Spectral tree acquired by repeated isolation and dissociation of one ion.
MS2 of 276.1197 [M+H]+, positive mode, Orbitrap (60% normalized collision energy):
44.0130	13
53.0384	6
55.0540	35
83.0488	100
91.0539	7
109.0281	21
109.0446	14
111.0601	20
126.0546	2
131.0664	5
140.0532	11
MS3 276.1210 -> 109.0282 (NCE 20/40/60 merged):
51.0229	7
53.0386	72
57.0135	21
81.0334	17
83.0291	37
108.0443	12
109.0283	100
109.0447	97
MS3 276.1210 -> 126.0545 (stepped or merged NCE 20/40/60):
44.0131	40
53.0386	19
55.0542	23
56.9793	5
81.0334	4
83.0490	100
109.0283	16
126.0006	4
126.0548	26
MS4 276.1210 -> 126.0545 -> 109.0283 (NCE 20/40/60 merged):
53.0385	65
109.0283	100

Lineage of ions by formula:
C13H17F3NO2+ -(C7H12F3N)-> C6H5O2+
C13H17F3NO2+ -(C7H9F3)-> C6H8NO2+ -(H3N)-> C6H5O2+
FORMULA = C13H16F3NO2
SMILES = Cc1cc(C(=O)NC2CCC(C(F)(F)F)CC2)co1
NAME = 5-methyl-N-[4-(trifluoromethyl)cyclohexyl]furan-3-carboxamide
